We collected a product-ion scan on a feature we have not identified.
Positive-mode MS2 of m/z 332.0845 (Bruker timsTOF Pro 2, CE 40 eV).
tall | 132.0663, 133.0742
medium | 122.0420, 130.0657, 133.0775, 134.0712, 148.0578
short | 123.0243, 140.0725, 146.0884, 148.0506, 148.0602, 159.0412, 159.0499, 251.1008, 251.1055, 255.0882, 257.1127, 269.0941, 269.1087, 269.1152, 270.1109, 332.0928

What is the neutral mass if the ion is [M+Na]+? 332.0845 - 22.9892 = 309.0953 Da.
The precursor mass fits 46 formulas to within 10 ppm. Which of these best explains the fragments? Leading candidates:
C14H16FN3O2S +1.8 ppm, 100%
C11H17F2N3O3S -1.9 ppm, 97%
C12H21FNO3PS -3.6 ppm, 98%
The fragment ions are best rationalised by C14H16FN3O2S (delta +1.8 ppm, RDBE 8).
Assign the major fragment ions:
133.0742 C6H10N2Na+, loss of C8H6FNO2S
132.0663 C6H9N2Na+, loss of C8H7FNO2S
Conclusion: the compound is CC(C)n1cnc(S(=O)(=O)N2CCc3cccc(F)c32)c1, formula C14H16FN3O2S.
